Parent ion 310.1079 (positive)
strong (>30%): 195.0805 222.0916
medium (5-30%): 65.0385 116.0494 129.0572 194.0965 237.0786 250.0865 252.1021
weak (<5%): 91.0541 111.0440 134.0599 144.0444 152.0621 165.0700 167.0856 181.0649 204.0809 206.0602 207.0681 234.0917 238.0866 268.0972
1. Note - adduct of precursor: [M+H]+
2. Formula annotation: C18H15NO4
3. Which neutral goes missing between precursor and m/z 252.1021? C2H2O2
4. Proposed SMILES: COC(=O)c1nc(C)c2cc(Oc3ccccc3)ccc2c1O
5. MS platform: Orbitrap ID-X
6. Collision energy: NCE 60%
